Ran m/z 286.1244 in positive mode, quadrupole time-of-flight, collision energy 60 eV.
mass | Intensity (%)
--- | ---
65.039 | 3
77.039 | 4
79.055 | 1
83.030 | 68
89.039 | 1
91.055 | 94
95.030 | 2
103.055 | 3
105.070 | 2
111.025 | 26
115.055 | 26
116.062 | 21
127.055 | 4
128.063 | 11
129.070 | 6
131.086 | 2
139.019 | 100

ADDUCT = [M+H]+
NEUTRAL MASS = 285.1165
PRECURSOR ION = C17H17FNO2+
DIAGNOSTIC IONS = 91.055 = benzyl/tropylium, 77.039 = phenyl
FORMULA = C17H16FNO2
RDBE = 10
GROUPS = amide; phenol; benzene ring; aryl fluoride
SMILES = c1c(O)ccc(C(=O)N2CC(Cc3ccccc3)C2)c1F
